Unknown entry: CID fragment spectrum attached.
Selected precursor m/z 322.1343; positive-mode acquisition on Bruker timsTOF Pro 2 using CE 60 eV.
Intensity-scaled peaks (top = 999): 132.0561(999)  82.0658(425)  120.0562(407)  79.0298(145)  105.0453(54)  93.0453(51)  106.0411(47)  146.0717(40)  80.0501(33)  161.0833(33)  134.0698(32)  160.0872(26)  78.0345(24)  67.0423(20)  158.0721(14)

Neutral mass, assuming [M+H]+: 322.1343 - 1.0073 = 321.1270 Da.
44 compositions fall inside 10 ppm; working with C14H19N5O2S (+3.4 ppm; RDBE 8).
MS2 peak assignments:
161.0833 C8H9N4+, loss of C6H11NO2S
146.0717 C8H8N3+, loss of C6H12N2O2S
134.0698 C7H8N3+, loss of C7H12N2O2S
132.0561 C7H6N3+, loss of C7H14N2O2S
120.0562 C6H6N3+, loss of C8H14N2O2S
82.0658 C5H8N+, loss of C9H12N4O2S
80.0501 C5H6N+, loss of C9H14N4O2S
Correct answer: O=S(=O)(NC1CC1)C1CCN(Cc2cnc3cnccn23)C1 with formula C14H19N5O2S
